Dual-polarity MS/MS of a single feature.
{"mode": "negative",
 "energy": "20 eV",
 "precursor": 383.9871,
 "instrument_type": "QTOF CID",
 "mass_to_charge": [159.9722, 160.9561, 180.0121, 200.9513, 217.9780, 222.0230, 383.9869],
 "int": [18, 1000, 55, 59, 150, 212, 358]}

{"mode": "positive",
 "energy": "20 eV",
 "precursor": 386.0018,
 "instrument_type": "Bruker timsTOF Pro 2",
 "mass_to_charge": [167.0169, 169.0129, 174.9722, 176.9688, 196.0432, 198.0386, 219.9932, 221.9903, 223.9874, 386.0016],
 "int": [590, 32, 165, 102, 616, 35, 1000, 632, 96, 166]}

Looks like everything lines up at 384.9944 from 383.9871 as [M-H]-, 384.9945 from 386.0018 as [M+H]+ neutral.
Which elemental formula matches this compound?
C16H13Cl2NO4S
Major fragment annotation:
from the [M+H]+ precursor, 219.9932 C8H8Cl2NO2+, 196.0432 C9H10NO2S+, 174.9722 C7H5Cl2O+, 167.0169 C8H7O2S+
Give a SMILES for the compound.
O=C(COc1ccc(Cl)cc1Cl)NC1CS(=O)(=O)c2ccccc21
